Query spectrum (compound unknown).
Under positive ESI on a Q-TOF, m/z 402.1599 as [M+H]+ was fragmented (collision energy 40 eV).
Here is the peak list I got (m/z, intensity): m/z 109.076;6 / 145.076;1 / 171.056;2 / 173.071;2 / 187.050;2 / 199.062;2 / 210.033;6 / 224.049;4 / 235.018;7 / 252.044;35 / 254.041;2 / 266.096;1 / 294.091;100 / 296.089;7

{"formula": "C19H23N5O3S", "smiles": "CCCn1c(CCC(=O)Nc2ccc(C)cn2)nc2cc(S(N)(=O)=O)ccc21"}
